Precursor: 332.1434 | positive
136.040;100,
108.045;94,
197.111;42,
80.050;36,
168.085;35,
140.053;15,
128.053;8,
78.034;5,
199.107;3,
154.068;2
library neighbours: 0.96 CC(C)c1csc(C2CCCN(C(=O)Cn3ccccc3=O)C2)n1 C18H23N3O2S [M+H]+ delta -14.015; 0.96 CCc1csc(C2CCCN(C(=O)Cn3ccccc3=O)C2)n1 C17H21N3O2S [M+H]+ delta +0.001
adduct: [M+H]+
candidate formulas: C17H18F5N (+0.6 ppm), C17H21N3O2S (+2.0 ppm), C12H16F3N7O (-2.2 ppm), C9H25N5O4S2 (+4.0 ppm), C11H24Cl2FN5O (+5.8 ppm); 53 CHNOPSFCl formulas within 10 ppm
formula: C17H21N3O2S
precursor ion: C17H22N3O2S+
fragments: 197.111 C10H17N2S+, 168.085 C9H14NS+, 136.040 C7H6NO2+, 108.045 C6H6NO+, 80.050 C5H6N+
smiles: Cc1nc(C2CCCN(C(=O)Cn3ccccc3=O)C2)sc1C
name: 1-{2-[3-(4,5-dimethyl-1,3-thiazol-2-yl)piperidin-1-yl]-2-oxoethyl}-1,2-dihydropyridin-2-one
instrument: Bruker timsTOF Pro 2
collision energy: 40 eV
ccs: 168.5
